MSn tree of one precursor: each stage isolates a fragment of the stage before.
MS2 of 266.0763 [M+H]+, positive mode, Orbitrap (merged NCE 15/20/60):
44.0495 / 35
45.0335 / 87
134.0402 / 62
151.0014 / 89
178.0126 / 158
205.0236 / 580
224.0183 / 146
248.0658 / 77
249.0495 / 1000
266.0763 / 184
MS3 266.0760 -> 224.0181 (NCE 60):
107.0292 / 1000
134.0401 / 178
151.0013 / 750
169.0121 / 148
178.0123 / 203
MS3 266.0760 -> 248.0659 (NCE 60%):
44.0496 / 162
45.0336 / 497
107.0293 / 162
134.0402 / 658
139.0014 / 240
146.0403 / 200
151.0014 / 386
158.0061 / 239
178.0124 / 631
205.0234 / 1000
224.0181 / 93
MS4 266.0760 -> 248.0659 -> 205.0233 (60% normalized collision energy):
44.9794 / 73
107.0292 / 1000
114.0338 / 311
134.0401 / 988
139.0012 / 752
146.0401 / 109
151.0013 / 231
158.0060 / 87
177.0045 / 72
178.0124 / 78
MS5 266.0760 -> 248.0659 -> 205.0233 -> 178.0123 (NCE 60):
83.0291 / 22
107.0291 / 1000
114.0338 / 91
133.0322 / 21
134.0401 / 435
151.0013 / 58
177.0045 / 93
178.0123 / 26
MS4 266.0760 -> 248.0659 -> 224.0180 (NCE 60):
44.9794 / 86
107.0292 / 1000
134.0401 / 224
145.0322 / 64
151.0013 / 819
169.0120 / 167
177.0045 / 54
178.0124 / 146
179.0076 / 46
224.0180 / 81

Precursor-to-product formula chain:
C12H13FN3OS+ -(H2O)-> C12H11FN3S+ -(C2H5N)-> C10H6FN2S+ -(CHN)-> C9H5FNS+
{"formula": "C12H12FN3OS", "class": "Azoles / Thiazoles", "smiles": "NCCNC(=O)c1ncsc1-c1cccc(F)c1"}
